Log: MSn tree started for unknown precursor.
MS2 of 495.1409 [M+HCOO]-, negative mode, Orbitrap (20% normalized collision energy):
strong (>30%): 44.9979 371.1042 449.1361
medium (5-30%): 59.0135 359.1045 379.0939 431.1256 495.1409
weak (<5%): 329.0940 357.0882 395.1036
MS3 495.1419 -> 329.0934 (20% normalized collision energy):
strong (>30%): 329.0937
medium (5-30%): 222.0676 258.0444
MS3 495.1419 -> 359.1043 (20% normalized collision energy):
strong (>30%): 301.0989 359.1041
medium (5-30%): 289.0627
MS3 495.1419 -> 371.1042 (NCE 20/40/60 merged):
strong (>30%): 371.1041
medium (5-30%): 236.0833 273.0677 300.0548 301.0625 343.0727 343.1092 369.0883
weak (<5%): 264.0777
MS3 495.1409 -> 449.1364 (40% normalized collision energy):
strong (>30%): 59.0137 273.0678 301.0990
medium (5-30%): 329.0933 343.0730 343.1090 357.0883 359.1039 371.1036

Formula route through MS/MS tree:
C24H28ClO9- -(C5H10O6)-> C19H18ClO3-
C24H28ClO9- -(C4H8O5)-> C20H20ClO4-
C24H28ClO9- -(C3H8O5)-> C21H20ClO4-
C24H28ClO9- -(CH2O2)-> C23H26ClO7-
Q: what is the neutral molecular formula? C23H27ClO7. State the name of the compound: Empagliflozin. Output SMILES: OC1C(c2ccc(Cl)c(Cc3ccc(OC4CCOC4)cc3)c2)OC(CO)C(O)C1O.
